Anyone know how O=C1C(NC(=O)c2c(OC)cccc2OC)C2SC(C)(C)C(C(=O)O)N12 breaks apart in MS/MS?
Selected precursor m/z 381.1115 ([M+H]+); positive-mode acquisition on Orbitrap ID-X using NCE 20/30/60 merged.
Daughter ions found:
266.0487; 3% [C12H12NO4S+] | 222.0765; 18% [C11H12NO4+] | 205.0974; 4% [C11H13N2O2+] | 190.0740; 2% [C10H10N2O2+] | 168.0419; 9% | 167.0704; 2% [C9H11O3+] | 165.0548; 100% [C9H9O3+] | 163.0629; 5% [C9H9NO2+] | 150.0313; 7% [C8H6O3+] | 122.0362; 3% [C7H6O2+]
